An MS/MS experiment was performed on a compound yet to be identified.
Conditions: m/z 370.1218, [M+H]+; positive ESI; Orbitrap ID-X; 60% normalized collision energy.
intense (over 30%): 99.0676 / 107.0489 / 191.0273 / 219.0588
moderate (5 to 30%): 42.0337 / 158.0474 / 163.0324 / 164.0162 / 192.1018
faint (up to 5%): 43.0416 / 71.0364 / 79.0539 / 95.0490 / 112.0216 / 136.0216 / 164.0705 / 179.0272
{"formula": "C19H19N3O3S", "smiles": "O=C(COc1ccccc1)NCCCn1nc(-c2cccs2)ccc1=O"}
